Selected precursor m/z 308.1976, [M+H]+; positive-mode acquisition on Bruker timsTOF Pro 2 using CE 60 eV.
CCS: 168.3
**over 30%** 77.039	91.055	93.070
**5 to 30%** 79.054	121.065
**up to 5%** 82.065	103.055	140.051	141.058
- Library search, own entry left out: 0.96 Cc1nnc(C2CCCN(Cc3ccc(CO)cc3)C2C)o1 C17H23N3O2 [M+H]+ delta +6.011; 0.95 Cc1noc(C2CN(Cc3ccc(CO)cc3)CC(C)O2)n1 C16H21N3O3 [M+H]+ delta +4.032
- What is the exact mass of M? 307.1896
- State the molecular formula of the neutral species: C16H25N3O3
- Note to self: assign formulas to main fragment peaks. 121.065 C8H9O+; 93.070 C7H9+; 91.055 C7H7+; 79.054 C6H7+; 77.039 C6H5+
- The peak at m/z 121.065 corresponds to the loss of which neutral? C8H17N3O2
- Best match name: 2-{[(4-{[4-(hydroxymethyl)phenyl]methyl}morpholin-2-yl)methyl](methyl)amino}acetamide
- Predicted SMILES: CN(CC(N)=O)CC1CN(Cc2ccc(CO)cc2)CCO1
